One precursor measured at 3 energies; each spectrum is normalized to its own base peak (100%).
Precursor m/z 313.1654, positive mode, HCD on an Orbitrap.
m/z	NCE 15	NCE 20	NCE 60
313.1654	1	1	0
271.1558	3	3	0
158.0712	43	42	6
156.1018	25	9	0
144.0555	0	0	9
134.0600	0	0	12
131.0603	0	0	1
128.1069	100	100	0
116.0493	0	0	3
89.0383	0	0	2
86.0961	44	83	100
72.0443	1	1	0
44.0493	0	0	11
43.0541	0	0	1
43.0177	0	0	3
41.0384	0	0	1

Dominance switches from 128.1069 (C7H14NO+) to 86.0961 (C5H12N+) across the collision energy range.
adduct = [M+H]+
fragments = 158.0712 C9H8N3+; 128.1069 C7H14NO+; 86.0961 C5H12N+; 44.0493 C2H6N+
formula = C17H20N4O2
smiles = CC(=O)NC(CC(C)C)c1nc(-c2ccc3[nH]ccc3c2)no1
